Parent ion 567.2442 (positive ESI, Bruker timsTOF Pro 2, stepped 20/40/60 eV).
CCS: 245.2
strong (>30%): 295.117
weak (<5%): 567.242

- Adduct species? [2M+Na]+
- Which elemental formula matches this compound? C14H16N4O2
- What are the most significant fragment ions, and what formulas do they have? 295.117 C14H16N4NaO2+
